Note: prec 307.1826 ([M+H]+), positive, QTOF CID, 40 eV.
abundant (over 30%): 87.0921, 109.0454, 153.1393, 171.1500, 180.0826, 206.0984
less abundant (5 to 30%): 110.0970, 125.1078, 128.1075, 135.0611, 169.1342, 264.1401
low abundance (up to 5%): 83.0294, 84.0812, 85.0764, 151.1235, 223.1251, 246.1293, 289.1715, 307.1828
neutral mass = 306.1744
formula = C17H23FN2O2
fragments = 206.0984 C12H13FNO+; 180.0826 C10H11FNO+; 171.1500 C9H19N2O+; 109.0454 C7H6F+; 87.0921 C4H11N2+
smiles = O=C(Cc1cccc(F)c1)N1CCN(C2CCCC2O)CC1
